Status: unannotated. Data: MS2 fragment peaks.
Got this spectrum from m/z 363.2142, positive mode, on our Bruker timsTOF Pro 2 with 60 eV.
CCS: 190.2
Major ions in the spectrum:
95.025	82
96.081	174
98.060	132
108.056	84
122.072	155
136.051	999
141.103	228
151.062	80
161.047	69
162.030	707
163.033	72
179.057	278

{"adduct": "[M+H]+", "formula": "C17H26N6O3", "smiles": "C(c1nc2c(c(=O)[nH]c(=O)n2CCCC)n1C)N1CCC(C(N)=O)CC1"}
